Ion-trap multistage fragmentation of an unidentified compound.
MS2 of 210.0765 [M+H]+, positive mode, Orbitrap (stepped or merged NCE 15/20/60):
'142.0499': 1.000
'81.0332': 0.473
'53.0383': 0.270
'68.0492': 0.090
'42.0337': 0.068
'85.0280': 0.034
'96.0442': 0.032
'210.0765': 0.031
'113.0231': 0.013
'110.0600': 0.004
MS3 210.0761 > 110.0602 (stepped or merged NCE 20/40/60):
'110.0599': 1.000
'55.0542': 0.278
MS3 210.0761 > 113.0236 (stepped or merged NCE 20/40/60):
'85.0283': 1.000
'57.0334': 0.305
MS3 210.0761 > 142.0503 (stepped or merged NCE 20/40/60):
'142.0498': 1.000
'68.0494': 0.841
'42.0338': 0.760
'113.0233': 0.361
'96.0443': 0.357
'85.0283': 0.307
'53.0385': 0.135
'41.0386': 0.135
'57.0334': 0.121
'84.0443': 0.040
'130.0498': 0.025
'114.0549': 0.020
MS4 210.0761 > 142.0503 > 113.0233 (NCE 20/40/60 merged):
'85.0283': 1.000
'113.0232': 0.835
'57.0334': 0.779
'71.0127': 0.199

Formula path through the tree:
C10H12NO4+ -(C4H4O3)-> C6H8NO+
C10H12NO4+ -(C5H7NO)-> C5H5O3+
C10H12NO4+ -(C4H4O)-> C6H8NO3+ -(CH3N)-> C5H5O3+
formula	C10H11NO4
class	Organoheterocyclic compounds > Pyrrolidines
smiles	O=C(O)C1CC(=O)N(Cc2ccco2)C1
